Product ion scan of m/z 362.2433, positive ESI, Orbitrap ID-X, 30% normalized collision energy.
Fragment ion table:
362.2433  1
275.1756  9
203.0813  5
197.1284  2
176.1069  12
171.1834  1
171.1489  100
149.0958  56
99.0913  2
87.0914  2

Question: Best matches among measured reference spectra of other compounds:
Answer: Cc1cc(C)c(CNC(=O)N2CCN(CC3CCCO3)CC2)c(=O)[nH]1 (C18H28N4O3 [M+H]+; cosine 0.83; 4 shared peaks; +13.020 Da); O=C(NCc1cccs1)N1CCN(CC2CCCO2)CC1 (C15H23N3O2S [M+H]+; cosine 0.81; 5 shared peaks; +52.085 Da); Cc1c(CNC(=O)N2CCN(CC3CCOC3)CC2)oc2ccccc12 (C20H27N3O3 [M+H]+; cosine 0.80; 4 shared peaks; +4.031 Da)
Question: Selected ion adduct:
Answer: [M+H]+
Question: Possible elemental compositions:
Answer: C18H33F2N3S (-0.8 ppm), C15H32ClN7O (+0.9 ppm), C20H31N3O3 (-1.4 ppm); 10 CHNOPSFCl formulas within 5 ppm
Question: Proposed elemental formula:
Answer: C20H31N3O3
Question: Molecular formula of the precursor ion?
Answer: C20H32N3O3+
Question: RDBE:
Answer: 7
Question: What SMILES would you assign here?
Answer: COc1ccc(C)cc1C(C)NC(=O)N1CCN(C2CCOCC2)CC1
